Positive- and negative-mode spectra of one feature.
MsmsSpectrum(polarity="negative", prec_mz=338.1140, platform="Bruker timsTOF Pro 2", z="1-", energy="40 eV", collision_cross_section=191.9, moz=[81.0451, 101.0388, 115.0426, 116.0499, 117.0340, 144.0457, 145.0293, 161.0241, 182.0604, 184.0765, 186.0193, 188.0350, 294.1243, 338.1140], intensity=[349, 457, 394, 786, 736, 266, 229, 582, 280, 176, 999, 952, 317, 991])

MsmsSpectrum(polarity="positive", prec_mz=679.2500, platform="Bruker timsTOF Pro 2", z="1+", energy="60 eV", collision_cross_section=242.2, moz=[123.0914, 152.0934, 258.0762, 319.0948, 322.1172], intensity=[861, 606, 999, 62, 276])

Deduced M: 339.1213 from 338.1140 as [M-H]-; 339.1214 from 679.2500 as [2M+H]+.
Formula:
C18H17N3O4
Assigned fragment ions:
from the [M-H]- precursor, 188.0350 C10H6NO3-, 186.0193 C10H4NO3-, 117.0340 C8H5O-, 116.0499 C8H6N-, 101.0388 C8H5-
Structure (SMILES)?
Cn1nccc1C1OCCC1NC(=O)c1coc(=O)c2ccccc12
